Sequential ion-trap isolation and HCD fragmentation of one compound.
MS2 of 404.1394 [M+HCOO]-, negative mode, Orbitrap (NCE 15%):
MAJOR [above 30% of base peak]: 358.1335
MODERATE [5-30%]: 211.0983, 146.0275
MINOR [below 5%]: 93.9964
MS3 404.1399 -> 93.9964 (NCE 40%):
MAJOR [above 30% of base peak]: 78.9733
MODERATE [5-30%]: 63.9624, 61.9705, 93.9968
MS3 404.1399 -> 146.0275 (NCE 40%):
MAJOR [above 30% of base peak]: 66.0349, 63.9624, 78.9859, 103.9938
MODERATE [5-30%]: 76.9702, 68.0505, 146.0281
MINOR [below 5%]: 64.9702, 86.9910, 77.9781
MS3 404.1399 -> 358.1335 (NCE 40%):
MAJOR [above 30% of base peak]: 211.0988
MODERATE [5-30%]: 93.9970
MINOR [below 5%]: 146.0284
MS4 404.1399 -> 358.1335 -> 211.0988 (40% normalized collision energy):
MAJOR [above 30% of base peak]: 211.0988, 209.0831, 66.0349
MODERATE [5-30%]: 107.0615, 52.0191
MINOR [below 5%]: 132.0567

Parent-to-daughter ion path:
C18H22N5O4S- -(C17H18N4O2)-> CH4NO2S-
C18H22N5O4S- -(C13H14N4O2)-> C5H8NO2S-
C18H22N5O4S- -(CH2O2)-> C17H20N5O2S- -(C5H9NO2S)-> C12H11N4-
FORMULA: C17H21N5O2S
SMILES: C1CCc2nc(-c3cccnc3)nc(NC3CC(NS(C)(=O)=O)C3)c21
